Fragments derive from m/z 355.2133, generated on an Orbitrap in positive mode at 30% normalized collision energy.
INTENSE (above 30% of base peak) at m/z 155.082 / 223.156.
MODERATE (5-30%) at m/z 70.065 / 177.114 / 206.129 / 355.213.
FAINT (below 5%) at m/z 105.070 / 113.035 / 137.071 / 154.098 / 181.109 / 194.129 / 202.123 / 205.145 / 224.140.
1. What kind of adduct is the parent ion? [M+H]+
2. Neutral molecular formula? C20H26N4O2
3. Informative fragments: 70.065 = pyrrolinium (proline/pyrrolidine immonium)
4. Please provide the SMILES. CC(C)n1cnc(C(=O)NC2CCN(C(=O)CCc3ccccc3)C2)c1
5. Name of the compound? N-[1-(3-phenylpropanoyl)pyrrolidin-3-yl]-1-(propan-2-yl)-1H-imidazole-4-carboxamide
